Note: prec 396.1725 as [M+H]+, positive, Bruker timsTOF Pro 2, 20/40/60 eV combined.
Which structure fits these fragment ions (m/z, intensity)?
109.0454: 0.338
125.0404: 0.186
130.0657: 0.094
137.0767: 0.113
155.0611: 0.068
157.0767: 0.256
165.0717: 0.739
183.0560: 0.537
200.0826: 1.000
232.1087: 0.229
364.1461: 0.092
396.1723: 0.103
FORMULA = C22H22FN3O3
GROUPS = amide; methoxy; benzene ring; pyrazole; aryl fluoride
SMILES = COCc1c(C(=O)NC2CCCOc3cc(F)ccc32)cnn1-c1ccccc1
